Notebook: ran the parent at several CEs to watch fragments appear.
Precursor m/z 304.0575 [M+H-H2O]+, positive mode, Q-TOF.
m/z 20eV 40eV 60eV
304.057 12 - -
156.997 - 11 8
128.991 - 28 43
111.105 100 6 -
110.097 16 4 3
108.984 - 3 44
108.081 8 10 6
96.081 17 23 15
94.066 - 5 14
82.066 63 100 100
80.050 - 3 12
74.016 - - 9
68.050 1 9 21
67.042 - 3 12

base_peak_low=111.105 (C7H13N+); base_peak_high=82.066 (C5H8N+)
What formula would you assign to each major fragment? 128.991 C6H3ClF+, 111.105 C7H13N+, 110.097 C7H12N+, 108.984 C6H2Cl+, 96.081 C6H10N+, 94.066 C6H8N+, 82.066 C5H8N+, 68.050 C4H6N+. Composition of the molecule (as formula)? C13H17ClFNO3S. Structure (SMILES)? CC(C)(O)CN(C1CC1)S(=O)(=O)c1cccc(Cl)c1F.
